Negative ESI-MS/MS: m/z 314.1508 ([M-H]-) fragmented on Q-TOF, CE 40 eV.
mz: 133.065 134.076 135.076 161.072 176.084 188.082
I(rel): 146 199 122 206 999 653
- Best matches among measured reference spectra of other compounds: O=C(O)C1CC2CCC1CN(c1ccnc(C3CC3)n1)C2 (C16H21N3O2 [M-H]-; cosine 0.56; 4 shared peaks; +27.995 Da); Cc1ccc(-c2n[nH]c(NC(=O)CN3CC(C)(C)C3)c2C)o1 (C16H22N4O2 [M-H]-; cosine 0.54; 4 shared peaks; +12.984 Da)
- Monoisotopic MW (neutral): 315.1583
- Formula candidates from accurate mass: C17H21N3O3 (-0.7 ppm), C8H23FN7O3P (-1.0 ppm), C12H21F4N3O2 (+3.4 ppm), C13H25N5S2 (+9.3 ppm); 33 CHNOPSFCl formulas within 10 ppm
- What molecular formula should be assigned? C17H21N3O3
- Which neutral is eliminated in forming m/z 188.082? C7H10O2
- Identify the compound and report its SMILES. Cc1cc(CNc2cc(-c3ccoc3C)nn2CCO)c(C)o1
